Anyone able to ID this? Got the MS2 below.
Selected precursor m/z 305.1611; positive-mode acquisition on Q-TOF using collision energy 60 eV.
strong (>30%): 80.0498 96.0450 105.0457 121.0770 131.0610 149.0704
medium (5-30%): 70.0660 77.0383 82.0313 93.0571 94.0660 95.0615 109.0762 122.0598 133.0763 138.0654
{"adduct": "[M+H]+", "neutral_mass": "304.1535", "precursor_ion": "C15H21N4O3+", "fragments": "149.0704 C8H9N2O+; 133.0763 C8H9N2+; 131.0610 C8H7N2+; 121.0770 C7H9N2+; 109.0762 C6H9N2+; 105.0457 C6H5N2+; 96.0450 C5H6NO+; 80.0498 C5H6N+", "formula": "C15H20N4O3", "rdbe": "8", "groups": "amide, pyrazole", "smiles": "Cc1cc(CNC(=O)c2c3c(nn2C)C(C)OC(C)C3)on1"}
